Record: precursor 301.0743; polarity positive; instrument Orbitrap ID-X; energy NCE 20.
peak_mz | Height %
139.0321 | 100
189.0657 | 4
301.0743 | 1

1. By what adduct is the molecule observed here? [M+H]+
2. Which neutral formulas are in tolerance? C9H12F4N4OS (+0.8 ppm), C12H14FN2O4P (-1.7 ppm), C15H13N2O3P (+2.1 ppm), C14H12N4O2S (-3.6 ppm); 25 CHNOPSFCl formulas within 5 ppm
3. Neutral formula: C14H12N4O2S
4. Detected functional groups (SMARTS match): nitrile; carbamate; thioether; benzene ring; pyrimidine
5. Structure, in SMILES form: N#Cc1cccc(NC(=O)OCCSc2ncccn2)c1
